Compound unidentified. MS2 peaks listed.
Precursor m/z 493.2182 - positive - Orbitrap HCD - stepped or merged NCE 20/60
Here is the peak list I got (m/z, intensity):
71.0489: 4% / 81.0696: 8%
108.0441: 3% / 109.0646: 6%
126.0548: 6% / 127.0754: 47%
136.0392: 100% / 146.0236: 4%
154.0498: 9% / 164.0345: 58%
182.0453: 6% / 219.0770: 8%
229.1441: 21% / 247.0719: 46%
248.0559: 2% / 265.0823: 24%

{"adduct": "[M+H]+", "precursor_ion": "C24H33N2O9+", "formula": "C24H32N2O9", "groups": "carboxylic acid; ester; amide; phenol; benzene ring", "smiles": "C(C)C(C)C(=O)OC(C(C)OC(=O)C(=CC)NC(=O)c1cccc(NC=O)c1O)C(CC)C(=O)O", "name": "2-ethyl-4-[(z)-2-[(3-formamido-2-hydroxybenzoyl)amino]but-2-enoyl]oxy-3-(2-methylbutanoyloxy)pentanoic acid"}
